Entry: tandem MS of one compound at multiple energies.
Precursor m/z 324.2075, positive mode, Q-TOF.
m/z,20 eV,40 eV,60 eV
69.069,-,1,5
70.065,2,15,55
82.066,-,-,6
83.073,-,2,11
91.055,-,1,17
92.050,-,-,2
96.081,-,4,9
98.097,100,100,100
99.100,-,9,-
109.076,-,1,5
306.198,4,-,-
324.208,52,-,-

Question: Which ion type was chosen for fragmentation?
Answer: [M+H]+
Question: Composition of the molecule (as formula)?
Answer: C20H25N3O
Question: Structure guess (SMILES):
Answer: CN1CCC(Nc2ccccc2NC(=O)Cc2ccccc2)CC1
Question: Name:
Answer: N-{2-[(1-methylpiperidin-4-yl)amino]phenyl}-2-phenylacetamide
